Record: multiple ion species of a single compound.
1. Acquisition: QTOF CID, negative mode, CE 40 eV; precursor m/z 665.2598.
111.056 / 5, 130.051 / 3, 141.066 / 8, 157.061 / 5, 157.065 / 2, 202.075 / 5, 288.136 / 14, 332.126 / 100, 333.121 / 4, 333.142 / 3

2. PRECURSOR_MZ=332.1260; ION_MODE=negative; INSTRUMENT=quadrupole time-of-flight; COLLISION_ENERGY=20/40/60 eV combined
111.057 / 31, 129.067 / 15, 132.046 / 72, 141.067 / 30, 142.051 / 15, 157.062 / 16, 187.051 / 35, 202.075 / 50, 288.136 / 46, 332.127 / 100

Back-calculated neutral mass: 333.1335 from 665.2598 as [2M-H]-, 333.1333 from 332.1260 as [M-H]-.
Question: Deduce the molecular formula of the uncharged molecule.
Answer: C16H19N3O5
Question: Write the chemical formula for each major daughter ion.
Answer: from the [2M-H]- precursor, 332.126 C16H18N3O5-, 288.136 C15H18N3O3-
Question: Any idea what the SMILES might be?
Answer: COc1cc(-c2noc(CN3CCOCC3C(=O)O)n2)ccc1C
